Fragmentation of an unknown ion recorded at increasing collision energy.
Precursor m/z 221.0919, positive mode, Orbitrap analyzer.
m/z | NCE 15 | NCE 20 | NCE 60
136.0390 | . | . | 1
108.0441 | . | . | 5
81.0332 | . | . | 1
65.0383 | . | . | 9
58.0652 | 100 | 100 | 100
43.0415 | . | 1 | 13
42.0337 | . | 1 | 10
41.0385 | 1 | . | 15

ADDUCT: [M+H]+
FRAGMENTS: 58.0652 C3H8N+; 43.0415 C2H5N+; 42.0337 C2H4N+; 41.0385 C3H5+
FORMULA: C11H12N2O3
SMILES: O=C(Nc1ccc(C(=O)O)cc1)NC1CC1
